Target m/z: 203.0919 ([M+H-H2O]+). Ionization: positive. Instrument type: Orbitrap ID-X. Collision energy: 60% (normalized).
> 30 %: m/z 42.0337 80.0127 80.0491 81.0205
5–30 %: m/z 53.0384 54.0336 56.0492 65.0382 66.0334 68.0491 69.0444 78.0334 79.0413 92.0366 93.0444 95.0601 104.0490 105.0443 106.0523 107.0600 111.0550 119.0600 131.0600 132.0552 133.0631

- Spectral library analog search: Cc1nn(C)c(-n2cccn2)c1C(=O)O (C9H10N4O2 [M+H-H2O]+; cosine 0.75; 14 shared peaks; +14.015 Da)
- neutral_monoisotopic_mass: 220.0960
- Neutral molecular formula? C10H12N4O2
- Give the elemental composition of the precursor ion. C10H11N4O+
- Peak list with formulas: 80.0491 C5H6N+, 69.0444 C3H5N2+, 66.0334 C4H4N+
- 2D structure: Cc1cnn(-c2c(C(=O)O)c(C)nn2C)c1
